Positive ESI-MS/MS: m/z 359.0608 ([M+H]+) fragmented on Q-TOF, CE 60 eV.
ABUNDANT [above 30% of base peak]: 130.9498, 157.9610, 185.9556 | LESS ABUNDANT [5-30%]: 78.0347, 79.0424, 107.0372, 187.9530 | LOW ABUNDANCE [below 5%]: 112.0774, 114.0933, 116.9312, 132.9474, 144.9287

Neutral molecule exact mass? 358.0528
Which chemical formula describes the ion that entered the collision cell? C14H20BrN2O4+
Which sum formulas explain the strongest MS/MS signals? 185.9556 C6H5BrNO+, 157.9610 C5H5BrN+, 79.0424 C5H5N+
The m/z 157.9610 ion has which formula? C5H5BrN+
Going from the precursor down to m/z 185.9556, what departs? C8H15NO3
Formula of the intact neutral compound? C14H19BrN2O4
Equivalents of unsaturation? 6
Key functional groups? carboxylic acid; amide; aryl bromide
Can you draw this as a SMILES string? Cn1cc(Br)cc1C(=O)N(CCC(=O)O)CC1CCCO1
